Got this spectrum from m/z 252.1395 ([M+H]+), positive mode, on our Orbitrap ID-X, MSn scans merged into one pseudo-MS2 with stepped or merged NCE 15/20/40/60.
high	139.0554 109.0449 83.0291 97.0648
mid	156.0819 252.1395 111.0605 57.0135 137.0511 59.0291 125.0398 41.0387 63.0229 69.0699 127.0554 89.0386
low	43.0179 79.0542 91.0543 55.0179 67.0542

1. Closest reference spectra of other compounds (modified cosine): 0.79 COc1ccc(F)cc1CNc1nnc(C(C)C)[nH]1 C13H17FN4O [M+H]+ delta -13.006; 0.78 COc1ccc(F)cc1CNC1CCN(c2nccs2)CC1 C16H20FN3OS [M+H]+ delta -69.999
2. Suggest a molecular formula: C14H18FNO2
3. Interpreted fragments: 139.0554 C8H8FO+; 109.0449 C7H6F+; 83.0291 C5H4F+
4. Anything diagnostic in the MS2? 109.0449 = fluorobenzyl
5. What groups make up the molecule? amide; methoxy; benzene ring; aryl fluoride
6. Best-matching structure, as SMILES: COc1ccc(F)cc1CNC(=O)C1CC1(C)C
